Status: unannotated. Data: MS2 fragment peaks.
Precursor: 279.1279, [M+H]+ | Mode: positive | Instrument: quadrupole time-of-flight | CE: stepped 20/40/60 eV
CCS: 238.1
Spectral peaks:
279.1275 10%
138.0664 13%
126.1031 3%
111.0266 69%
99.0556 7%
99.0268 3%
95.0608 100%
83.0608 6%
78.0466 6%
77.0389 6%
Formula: C13H18N4OS
Name: 3-methyl-3-[(1-methyl-1H-pyrazol-4-yl)methyl]-1-[(5-methylthiophen-2-yl)methyl]urea
Smiles: Cc1ccc(CNC(=O)N(C)Cc2cnn(C)c2)s1
